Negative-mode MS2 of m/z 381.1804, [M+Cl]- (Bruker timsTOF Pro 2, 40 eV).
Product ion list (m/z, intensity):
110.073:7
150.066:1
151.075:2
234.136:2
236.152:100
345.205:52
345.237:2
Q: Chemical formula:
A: C17H26N6O2
Q: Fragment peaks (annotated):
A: 345.205 C17H25N6O2-; 236.152 C11H18N5O-; 110.073 C5H8N3-
Q: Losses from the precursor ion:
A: ClH (hydrogen chloride) to 345.205
Q: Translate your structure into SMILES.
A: c1(NC(=O)CN2CCN(Cc3c(C)noc3C)CC2)cc(C)nn1C
